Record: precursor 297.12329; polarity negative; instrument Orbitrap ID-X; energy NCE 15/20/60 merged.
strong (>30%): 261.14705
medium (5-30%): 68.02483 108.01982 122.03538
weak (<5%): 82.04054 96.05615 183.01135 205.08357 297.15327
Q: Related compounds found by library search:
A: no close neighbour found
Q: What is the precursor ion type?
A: [M+Cl]-
Q: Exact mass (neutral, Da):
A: 262.1542
Q: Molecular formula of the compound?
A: C12H18N6O
Q: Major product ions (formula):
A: 261.14705 C12H17N6O-, 122.03538 C5H4N3O-, 68.02483 C2H2N3-
Q: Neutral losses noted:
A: ClH (hydrogen chloride) to 261.14705
Q: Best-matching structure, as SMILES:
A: c1c(C)nn(C(C)(C)C)c1NC(=O)Cn1cncn1
Q: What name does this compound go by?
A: N-(1-tert-butyl-3-methyl-1H-pyrazol-5-yl)-2-(1H-1,2,4-triazol-1-yl)acetamide
